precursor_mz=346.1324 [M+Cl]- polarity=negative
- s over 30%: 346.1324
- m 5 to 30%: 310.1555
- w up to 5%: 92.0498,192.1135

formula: C18H21N3O2
fragments: 310.1555 C18H20N3O2-
smiles: c1(C(=O)NCCCNC(=O)Cc2ccccc2)ccc(C)nc1
instrument: Orbitrap ID-X
collision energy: stepped or merged NCE 15/20/60
